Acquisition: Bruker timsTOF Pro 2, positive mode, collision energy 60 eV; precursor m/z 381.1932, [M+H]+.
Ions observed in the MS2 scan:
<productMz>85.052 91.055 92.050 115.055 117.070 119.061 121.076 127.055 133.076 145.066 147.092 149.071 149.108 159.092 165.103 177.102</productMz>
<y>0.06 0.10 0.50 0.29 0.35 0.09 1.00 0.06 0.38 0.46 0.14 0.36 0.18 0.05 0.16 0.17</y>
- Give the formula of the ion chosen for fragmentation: C21H25N4O3+
- Proposed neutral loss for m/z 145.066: C11H16N4O2
- Write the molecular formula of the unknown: C21H24N4O3
- What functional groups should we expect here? aniline nitrogen; urea; benzene ring; pyridine; morpholine; furan
- Top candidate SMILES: CC(NC(=O)NCc1cccnc1N1CCOCC1)c1cc2ccccc2o1
